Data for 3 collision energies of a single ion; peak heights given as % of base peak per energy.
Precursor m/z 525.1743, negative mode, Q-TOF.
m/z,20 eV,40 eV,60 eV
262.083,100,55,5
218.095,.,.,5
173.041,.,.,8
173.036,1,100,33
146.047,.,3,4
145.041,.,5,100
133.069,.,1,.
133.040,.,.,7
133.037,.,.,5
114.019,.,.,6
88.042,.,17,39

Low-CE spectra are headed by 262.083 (C12H12N3O4-); high-CE spectra are headed by 145.041 (C8H5N2O-).
How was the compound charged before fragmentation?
[2M-H]-
Elemental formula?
C12H13N3O4
Structural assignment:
CC(NC(=O)Cn1c(=O)[nH]c2ccccc21)C(=O)O
